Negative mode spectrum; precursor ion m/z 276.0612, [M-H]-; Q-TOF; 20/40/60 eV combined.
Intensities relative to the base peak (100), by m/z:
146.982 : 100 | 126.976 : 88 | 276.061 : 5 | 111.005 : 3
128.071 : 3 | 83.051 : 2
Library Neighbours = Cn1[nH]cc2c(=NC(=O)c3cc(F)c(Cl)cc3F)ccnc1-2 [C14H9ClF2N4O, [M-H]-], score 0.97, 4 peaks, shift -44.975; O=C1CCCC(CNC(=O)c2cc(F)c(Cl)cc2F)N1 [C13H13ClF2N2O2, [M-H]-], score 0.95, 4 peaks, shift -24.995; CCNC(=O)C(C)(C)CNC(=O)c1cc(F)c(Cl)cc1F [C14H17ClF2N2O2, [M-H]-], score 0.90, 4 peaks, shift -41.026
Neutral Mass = 277.0681
Formula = C12H14ClF2NO2
Fragments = 146.982 C6H2ClF2-, 128.071 C6H10NO2-, 126.976 C6HClF-, 111.005 C6HF2-
Groups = amide, alcohol, benzene ring, aryl fluoride, aryl chloride
Smiles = CCC(O)CCNC(=O)c1cc(F)c(Cl)cc1F
Name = 4-chloro-2,5-difluoro-N-(3-hydroxypentyl)benzamide
